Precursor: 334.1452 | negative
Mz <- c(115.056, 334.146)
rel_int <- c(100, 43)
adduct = [M-H]-
neutral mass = 335.1521
candidate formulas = C21H21NO3 (+1.0 ppm), C15H27Cl2N3O (-1.9 ppm), C11H22FN7O2S (-4.5 ppm); 44 CHNOPSFCl formulas within 10 ppm
formula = C21H21NO3
fragments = 115.056 C9H7-
groups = carboxylic acid; amide; benzene ring
smiles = CN(Cc1ccc(C(=O)O)cc1)C(=O)C1CC12CCc1ccccc12
name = 4-[(1-{2',3'-dihydrospiro[cyclopropane-1,1'-inden]-3-yl}-N-methylformamido)methyl]benzoic acid
instrument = Bruker timsTOF Pro 2
collision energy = stepped 20/40/60 eV
ccs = 183.7
